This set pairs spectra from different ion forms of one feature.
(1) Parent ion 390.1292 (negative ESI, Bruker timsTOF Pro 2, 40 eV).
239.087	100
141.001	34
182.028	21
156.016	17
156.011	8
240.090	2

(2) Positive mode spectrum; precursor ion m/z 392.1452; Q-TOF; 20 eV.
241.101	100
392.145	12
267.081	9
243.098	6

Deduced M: 391.1365 from 390.1292 as [M-H]-, 391.1379 from 392.1452 as [M+H]+.
Molecular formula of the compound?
C19H22FN3O3S
Note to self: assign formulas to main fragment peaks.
from the [M+H]+ precursor, 267.081 C12H15N2O3S+
Suggested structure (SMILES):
O=C(NCc1ccccc1F)N1CCCN(S(=O)(=O)c2ccccc2)CC1
